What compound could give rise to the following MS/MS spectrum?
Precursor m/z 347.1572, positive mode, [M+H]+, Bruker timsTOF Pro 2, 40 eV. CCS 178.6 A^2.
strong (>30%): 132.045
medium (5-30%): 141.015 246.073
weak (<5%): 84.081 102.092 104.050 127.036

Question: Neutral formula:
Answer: C19H20F2N2O2
Question: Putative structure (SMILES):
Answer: O=C(Nc1ccccc1CN1CCC(O)CC1)c1cc(F)ccc1F
